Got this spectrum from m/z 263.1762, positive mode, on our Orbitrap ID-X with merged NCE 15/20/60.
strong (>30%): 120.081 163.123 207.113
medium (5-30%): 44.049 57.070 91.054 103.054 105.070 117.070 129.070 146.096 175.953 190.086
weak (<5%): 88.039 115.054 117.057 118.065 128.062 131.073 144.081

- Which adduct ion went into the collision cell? [M+H]+
- Elemental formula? C15H22N2O2
- Structure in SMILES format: CC(C)(C)OC(=O)N1CCNC(c2ccccc2)C1
